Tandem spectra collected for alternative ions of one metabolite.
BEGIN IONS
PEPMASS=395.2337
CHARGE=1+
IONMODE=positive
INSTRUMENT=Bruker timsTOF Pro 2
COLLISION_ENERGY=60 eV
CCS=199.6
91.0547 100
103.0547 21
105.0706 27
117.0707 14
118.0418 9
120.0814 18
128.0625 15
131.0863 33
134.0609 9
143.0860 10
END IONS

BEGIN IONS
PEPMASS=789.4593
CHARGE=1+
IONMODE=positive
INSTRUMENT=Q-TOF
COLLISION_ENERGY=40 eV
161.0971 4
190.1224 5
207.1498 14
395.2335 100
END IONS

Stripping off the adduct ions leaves 394.2264 from 395.2337 as [M+H]+, 394.2260 from 789.4593 as [2M+H]+.
- Proposed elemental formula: C24H30N2O3
- What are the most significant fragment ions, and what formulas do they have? from the [M+H]+ precursor, 131.0863 C10H11+, 120.0814 C8H10N+, 105.0706 C8H9+, 103.0547 C8H7+, 91.0547 C7H7+
- Give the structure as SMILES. CC(C)N(C)C(=O)c1ccc(CNC(=O)C2(c3ccccc3)CCOCC2)cc1
